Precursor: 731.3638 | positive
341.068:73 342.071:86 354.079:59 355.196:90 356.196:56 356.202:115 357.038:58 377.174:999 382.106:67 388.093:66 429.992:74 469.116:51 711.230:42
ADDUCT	[2M+Na]+
FORMULA	C20H23FN4O
INSTRUMENT	Bruker timsTOF Pro 2
COLLISION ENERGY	20 eV
